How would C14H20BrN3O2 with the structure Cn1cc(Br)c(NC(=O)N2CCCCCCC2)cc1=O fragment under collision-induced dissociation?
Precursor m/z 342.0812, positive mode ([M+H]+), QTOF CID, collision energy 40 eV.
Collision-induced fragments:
tall: 228.9609 [C7H6BrN2O2+]. medium: 112.1127 [C7H14N+], 114.1283 [C7H16N+], 140.1076 [C8H14NO+], 203.9652. short: 84.0817 [C5H10N+], 95.0855 [C7H11+], 97.1018 [C7H13+].
Ion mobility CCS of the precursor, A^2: 171.8
